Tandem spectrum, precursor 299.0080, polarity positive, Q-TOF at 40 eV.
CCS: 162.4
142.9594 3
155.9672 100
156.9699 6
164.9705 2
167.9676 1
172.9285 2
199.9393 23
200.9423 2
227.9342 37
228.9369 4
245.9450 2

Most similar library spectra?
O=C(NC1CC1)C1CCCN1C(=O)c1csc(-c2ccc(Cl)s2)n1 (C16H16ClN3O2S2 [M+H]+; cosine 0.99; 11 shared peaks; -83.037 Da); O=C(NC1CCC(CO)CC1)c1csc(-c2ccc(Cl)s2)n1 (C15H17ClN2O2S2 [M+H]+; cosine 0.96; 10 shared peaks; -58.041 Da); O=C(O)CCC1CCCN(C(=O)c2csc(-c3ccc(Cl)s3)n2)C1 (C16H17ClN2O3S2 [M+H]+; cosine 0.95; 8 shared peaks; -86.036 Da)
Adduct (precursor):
[M+H]+
Which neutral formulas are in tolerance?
C12H3ClN6O2 (+0.4 ppm), C9H3F5N2O4 (-1.9 ppm), C12H11ClN2OS2 (+2.0 ppm), C11H11N2O2PS2 (+2.6 ppm), C13H12ClO2PS (+7.7 ppm); 72 CHNOPSFCl formulas within 10 ppm
Formula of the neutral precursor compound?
C12H11ClN2OS2
Label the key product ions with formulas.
227.9342 C8H3ClNOS2+; 199.9393 C7H3ClNS2+
RDBE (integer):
8
Functional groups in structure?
amide, thiophene, thiazole, aryl chloride
Give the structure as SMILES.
s1cc(C(=O)N(C)C2CC2)nc1-c1ccc(Cl)s1
Known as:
2-(5-chlorothiophen-2-yl)-N-cyclopropyl-N-methyl-1,3-thiazole-4-carboxamide
